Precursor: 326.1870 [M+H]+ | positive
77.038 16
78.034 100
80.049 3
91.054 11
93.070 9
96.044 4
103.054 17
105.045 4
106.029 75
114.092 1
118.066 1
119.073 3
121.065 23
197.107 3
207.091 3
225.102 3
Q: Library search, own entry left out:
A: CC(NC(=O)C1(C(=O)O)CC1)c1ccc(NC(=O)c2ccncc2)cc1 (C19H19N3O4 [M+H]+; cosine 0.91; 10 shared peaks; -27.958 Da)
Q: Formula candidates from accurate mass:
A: C13H29Cl2N5 (-0.9 ppm), C10H25FN7O2P (+1.8 ppm), C19H23N3O2 (+2.1 ppm), C14H24ClN7 (+4.8 ppm), C14H29FNO4P (-6.5 ppm); 27 CHNOPSFCl formulas within 10 ppm
Q: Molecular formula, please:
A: C19H23N3O2
Q: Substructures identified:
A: amide, alcohol, tertiary amine, benzene ring, pyridine, piperidine
Q: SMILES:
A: O=C(Nc1ccc(CCN2CCC(O)CC2)cc1)c1ccncc1
Q: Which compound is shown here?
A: N-{4-[2-(4-hydroxypiperidin-1-yl)ethyl]phenyl}pyridine-4-carboxamide
Q: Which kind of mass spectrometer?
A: Bruker timsTOF Pro 2
Q: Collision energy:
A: 60 eV
Q: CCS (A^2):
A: 178.7
